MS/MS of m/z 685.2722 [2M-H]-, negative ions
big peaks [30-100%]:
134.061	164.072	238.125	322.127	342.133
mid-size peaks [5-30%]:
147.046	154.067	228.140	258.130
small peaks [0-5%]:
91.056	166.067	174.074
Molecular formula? C17H20F3NO3. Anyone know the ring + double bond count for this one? 7. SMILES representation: FC(F)(F)C1CCCCC1C(=O)NC(Cc1ccccc1)C(=O)O. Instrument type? Bruker timsTOF Pro 2. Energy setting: 60 eV. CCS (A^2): 245.9.
